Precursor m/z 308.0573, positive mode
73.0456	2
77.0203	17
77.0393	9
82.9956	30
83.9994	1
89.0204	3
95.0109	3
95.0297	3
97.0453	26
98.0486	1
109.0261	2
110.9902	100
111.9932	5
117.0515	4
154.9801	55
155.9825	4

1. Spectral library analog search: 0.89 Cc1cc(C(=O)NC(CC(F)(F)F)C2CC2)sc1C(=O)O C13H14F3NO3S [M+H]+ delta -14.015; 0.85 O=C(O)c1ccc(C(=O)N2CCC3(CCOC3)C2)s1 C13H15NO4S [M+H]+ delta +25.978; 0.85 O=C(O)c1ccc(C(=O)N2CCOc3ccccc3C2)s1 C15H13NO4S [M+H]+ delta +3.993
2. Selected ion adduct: [M+H]+
3. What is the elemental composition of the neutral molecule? C12H12F3NO3S
4. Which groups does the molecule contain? carboxylic acid, amide, piperidine, thiophene, trifluoromethyl
5. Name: 5-[3-(trifluoromethyl)piperidine-1-carbonyl]thiophene-2-carboxylic acid
6. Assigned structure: C(=O)(c1ccc(C(=O)O)s1)N1CCCC(C(F)(F)F)C1
7. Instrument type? Bruker timsTOF Pro 2
8. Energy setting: 60 eV
9. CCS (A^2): 162.4
